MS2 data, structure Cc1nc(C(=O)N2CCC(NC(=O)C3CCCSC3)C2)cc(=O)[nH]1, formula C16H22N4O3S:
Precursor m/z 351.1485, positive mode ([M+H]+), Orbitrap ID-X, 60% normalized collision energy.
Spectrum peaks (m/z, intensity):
strong (>30%): 101.042 [C5H9S+]
medium (5-30%): 42.034 [C2H4N+] 58.995 [C2H3S+] 67.054 [C5H7+] 68.013 [C3H2NO+] 70.065 [C4H8N+] 109.040 [C5H5N2O+] 155.046 206.093 [C10H12N3O2+] 253.071
weak (<5%): 55.054 [C4H7+] 59.061 166.062 [C7H8N3O2+] 177.078 [C8H9N4O+] 223.120 226.060
